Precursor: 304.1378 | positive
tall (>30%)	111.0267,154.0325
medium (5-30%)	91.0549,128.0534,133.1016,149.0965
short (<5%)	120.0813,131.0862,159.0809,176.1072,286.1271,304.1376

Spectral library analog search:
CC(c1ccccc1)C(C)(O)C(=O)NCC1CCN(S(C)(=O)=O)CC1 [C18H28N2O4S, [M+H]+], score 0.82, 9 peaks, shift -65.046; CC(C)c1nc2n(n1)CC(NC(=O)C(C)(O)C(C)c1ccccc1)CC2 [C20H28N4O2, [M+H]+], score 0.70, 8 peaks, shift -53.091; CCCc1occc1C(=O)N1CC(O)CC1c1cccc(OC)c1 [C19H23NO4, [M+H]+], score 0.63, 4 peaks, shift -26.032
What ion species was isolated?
[M+H]+
Neutral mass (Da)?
303.1293
Which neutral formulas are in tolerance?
C10H21N7S2 (+1.8 ppm), C14H20ClF2N3 (-2.8 ppm), C17H21NO2S (+4.0 ppm), C13H21NO7 (-4.2 ppm); 31 CHNOPSFCl formulas within 10 ppm
Deduce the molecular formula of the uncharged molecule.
C17H21NO2S
Which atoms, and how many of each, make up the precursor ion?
C17H22NO2S+
Substructure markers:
91.0549 = benzyl/tropylium
Functional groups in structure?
amide; alcohol; benzene ring; thiophene
Translate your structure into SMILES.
CC(c1ccccc1)C(C)(O)C(=O)NCCc1cccs1
Which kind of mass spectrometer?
Bruker timsTOF Pro 2
Which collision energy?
20 eV
CCS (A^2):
167.6
